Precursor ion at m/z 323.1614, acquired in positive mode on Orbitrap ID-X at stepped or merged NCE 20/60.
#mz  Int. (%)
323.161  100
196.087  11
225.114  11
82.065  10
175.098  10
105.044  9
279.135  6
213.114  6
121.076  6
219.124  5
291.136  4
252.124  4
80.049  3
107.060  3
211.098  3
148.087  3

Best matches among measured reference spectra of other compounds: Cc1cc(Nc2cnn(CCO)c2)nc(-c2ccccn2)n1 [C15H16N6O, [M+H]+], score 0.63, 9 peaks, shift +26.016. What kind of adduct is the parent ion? [M+H]+. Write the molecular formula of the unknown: C17H18N6O. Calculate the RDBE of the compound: 12. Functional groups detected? alcohol; pyridine; pyrazole; pyrimidine. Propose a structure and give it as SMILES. OCCn1cc(Nc2nc(-c3cccnc3)nc3c2CCC3)cn1.
